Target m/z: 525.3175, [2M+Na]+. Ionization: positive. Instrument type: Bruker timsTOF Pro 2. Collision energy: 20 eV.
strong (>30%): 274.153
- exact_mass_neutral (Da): 251.1634
- Composition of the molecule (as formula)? C13H21N3O2
